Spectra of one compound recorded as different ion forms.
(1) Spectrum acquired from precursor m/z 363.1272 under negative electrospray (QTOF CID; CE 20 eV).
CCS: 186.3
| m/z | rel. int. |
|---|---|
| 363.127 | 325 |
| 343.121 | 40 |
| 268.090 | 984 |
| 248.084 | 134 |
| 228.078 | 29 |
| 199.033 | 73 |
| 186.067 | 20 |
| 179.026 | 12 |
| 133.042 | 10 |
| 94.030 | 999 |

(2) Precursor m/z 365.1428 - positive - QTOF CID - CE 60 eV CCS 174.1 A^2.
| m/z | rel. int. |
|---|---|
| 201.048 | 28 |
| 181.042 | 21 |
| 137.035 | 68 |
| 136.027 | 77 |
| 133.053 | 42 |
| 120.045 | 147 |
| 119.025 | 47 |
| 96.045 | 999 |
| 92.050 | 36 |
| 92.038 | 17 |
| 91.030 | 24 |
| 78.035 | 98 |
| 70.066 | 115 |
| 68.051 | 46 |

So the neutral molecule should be 364.1345 from 363.1272 as [M-H]-, 364.1355 from 365.1428 as [M+H]+.
Candidate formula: C17H18F2N4O3. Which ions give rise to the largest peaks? from the [M-H]- precursor, 343.121 C17H16FN4O3-, 268.090 C12H12F2N3O2-, 248.084 C12H11FN3O2-, 199.033 C8H5F2N2O2-, 94.030 C5H4NO-. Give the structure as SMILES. O=C(Nc1cccnc1OCC(F)F)N1CCC(Oc2cccnc2)C1.
